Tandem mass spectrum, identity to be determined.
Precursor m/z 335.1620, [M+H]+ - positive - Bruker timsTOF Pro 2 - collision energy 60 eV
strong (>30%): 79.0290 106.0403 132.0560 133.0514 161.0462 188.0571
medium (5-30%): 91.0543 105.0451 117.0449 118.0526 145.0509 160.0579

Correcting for [M+H]+, the parent compound comes out at 335.1620 - 1.0073 = 334.1547 Da.
How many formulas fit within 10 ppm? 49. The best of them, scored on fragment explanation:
C18H18N6O +1.5 ppm, 97%
C15H19FN6O2 -1.9 ppm, 97%
C16H23N4O2P -3.4 ppm, 83%
C15H22N6OS -8.5 ppm, 97%
Result: C18H18N6O (+1.5 ppm, RDBE 13). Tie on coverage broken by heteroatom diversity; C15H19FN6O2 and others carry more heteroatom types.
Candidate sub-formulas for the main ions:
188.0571 C8H6N5O+, loss of C10H13N
145.0509 C7H5N4+, loss of C11H14N2O
118.0526 C7H6N2+, loss of C11H13N4O
117.0449 C7H5N2+, loss of C11H14N4O
91.0543 C7H7+, loss of C11H12N6O; benzyl/tropylium
79.0290 C4H3N2+, loss of C14H16N4O
Matched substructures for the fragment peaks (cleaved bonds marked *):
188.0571 *C(=O)Nc1cnn(-c2ncccn2)c1
145.0509 *c1cnn(-c2ncccn2)c1
91.0543 *C(*)c1ccccc1
79.0290 *c1ncccn1
Answer: C18H18N6O, CC1CN(C(=O)Nc2cnn(-c3ncccn3)c2)C1c1ccccc1
